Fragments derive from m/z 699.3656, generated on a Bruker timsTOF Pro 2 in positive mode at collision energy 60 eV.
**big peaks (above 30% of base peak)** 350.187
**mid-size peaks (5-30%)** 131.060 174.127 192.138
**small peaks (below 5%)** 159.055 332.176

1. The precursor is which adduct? [2M+H]+
2. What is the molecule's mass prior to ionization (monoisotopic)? 349.1790
3. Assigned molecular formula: C21H23N3O2
4. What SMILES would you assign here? O=C(Cc1c[nH]c2ncccc12)N1CCC(c2ccccc2)C(CO)C1
